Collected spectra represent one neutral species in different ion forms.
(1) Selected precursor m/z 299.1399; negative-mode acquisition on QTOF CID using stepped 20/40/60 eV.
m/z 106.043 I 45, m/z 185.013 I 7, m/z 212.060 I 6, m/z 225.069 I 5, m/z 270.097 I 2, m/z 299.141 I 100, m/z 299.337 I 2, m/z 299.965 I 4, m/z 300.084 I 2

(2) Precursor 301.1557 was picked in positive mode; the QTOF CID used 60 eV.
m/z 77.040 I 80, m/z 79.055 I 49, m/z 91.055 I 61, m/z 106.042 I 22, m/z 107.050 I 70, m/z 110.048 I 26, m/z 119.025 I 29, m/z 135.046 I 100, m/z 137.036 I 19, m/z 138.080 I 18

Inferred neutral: 300.1472 from 299.1399 as [M-H]-; 300.1484 from 301.1557 as [M+H]+
{"formula": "C17H20N2O3", "fragments": "from the [M-H]- precursor, 225.069 C13H9N2O2-, 212.060 C12H8N2O2-, 106.043 C7H6O-", "smiles": "CCOc1cc(C(=O)Nc2ccc(=O)n(CC)c2)ccc1C"}
